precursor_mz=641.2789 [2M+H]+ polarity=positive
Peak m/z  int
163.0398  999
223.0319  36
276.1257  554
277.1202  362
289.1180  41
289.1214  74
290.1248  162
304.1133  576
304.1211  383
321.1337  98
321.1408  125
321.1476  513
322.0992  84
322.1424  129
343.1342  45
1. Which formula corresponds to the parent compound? C16H20N2O5
2. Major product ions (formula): 289.1180 C15H17N2O4+, 277.1202 C14H17N2O4+, 276.1257 C15H18NO4+, 163.0398 C9H7O3+
3. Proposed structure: C1COc2ccc(C(=O)N3CCCC3(COC)C(N)=O)cc2O1
4. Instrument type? Bruker timsTOF Pro 2
5. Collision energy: stepped 20/40/60 eV
6. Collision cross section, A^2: 248.1
